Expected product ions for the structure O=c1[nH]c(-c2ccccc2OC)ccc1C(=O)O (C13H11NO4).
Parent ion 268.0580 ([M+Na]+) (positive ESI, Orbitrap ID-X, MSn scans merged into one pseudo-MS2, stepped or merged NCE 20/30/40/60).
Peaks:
strong (>30%): 250.0471 [C13H9NNaO3+] 268.0577 [C13H11NNaO4+]
medium (5-30%): 42.0338 156.0194 167.0353 185.0458 227.0561 [C11H10NNaO3+]
